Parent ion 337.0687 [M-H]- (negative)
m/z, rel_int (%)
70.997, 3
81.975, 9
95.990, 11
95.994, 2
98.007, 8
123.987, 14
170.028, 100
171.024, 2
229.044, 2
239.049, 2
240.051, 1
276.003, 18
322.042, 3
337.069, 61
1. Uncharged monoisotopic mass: 338.0759
2. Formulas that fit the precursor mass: C15H18N2O3S2 (+0.3 ppm), C8H7F5N10 (-4.6 ppm), C12H17ClF2N4OS (-5.9 ppm), C10H13ClF6N4 (+7.9 ppm), C11H16ClFN4O5 (-9.9 ppm); 109 CHNOPSFCl formulas within 10 ppm
3. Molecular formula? C15H18N2O3S2
4. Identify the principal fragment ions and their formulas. 322.042 C14H14N2O3S2-, 276.003 C12H8N2O2S2-, 170.028 C7H8NO2S-, 123.987 C5H2NOS-, 98.007 C4H4NS-, 95.990 C4H2NS-
5. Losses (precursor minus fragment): CH3 (a methyl radical) to 322.042
6. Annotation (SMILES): CCOC(=O)c1sc(C(C)NC(=O)c2cscc2C)nc1C
7. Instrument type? Bruker timsTOF Pro 2
8. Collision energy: stepped 20/40/60 eV
9. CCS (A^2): 184.7
